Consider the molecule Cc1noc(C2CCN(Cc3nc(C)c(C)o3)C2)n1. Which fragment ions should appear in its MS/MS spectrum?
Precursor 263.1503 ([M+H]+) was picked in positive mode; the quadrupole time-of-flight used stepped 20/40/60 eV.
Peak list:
• (69.034, 3%)
• (69.045, 6%) C3H5N2+
• (82.066, 10%) C5H8N+
• (83.025, 3%) C3H3N2O+
• (110.060, 100%) C6H8NO+
• (154.098, 16%) C7H12N3O+
• (166.098, 42%) C8H12N3O+
• (263.151, 15%) C13H19N4O2+
